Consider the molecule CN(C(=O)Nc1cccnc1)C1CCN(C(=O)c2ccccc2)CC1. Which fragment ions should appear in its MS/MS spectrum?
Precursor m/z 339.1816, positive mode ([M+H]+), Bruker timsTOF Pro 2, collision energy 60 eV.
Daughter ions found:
mz: 121.0401, 105.0338, 77.0389, 78.0341, 93.0450, 94.0291
intensity: 100, 53, 34, 4, 3, 3
ann: C6H5N2O+, C7H5O+, C6H5+, C5H4N+, C5H5N2+, C5H4NO+
